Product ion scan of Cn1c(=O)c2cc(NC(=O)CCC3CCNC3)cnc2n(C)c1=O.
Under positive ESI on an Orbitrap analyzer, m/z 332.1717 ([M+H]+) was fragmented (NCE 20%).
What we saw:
82.0649 20 C5H8N+; 110.0599 5 C6H8NO+; 126.0912 82 C7H12NO+; 173.0599 11; 332.1721 100 C16H22N5O3+
